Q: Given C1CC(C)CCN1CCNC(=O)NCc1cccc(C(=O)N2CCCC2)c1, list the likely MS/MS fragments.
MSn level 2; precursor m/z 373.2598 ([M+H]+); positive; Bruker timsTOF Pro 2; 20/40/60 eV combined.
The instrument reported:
[84.081 / 4% C5H10N+, 91.055 / 18% C7H7+, 99.056 / 4% C4H7N2O+, 100.112 / 2% C6H14N+, 119.050 / 54% C8H7O+, 126.128 / 43% C8H16N+, 143.155 / 28% C8H19N2+, 160.040 / 7% C9H6NO2+, 169.134 / 26% C9H17N2O+, 175.087 / 5% C10H11N2O+, 188.108 / 3% C12H14NO+, 203.082 / 15% C11H11N2O2+, 231.113 / 6% C13H15N2O2+, 274.155 / 29% C15H20N3O2+, 373.261 / 100% C21H33N4O2+]
Collision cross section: 191.2
